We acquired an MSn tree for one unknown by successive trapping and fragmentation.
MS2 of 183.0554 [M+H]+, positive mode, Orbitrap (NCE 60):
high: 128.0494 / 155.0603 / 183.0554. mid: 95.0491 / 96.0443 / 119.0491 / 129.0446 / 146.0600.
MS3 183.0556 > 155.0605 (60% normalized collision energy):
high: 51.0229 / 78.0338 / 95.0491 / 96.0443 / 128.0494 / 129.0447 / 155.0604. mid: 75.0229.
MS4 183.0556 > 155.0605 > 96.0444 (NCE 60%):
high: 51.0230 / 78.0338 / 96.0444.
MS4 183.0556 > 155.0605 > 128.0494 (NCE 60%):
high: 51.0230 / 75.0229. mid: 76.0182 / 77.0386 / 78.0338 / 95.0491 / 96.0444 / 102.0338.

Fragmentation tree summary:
C11H7N2O+ -(CO)-> C10H7N2+ -(CHN)-> C9H6N+
Formula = C11H6N2O
Smiles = c1ccc2c(n1)C(=O)c1ncccc1-2
Name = 1,8-Diazafluoren-9-one
